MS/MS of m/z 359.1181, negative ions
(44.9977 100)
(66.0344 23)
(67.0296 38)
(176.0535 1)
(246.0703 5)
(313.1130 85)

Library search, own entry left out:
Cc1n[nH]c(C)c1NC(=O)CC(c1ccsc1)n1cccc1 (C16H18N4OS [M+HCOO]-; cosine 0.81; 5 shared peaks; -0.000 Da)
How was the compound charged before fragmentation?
[M+HCOO]-
Neutral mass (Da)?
314.1201
Empirical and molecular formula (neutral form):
C16H18N4OS
For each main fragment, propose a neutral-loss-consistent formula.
313.1130 C16H17N4OS-, 67.0296 C3H3N2-, 66.0344 C4H4N-
Identified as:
N-[2-(1H-pyrazol-1-yl)ethyl]-3-(1H-pyrrol-1-yl)-3-(thiophen-3-yl)propanamide
Proposed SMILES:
c1cscc1C(CC(=O)NCCn1cccn1)n1cccc1
Which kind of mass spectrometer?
Orbitrap ID-X
Collision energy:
stepped or merged NCE 15/20/60
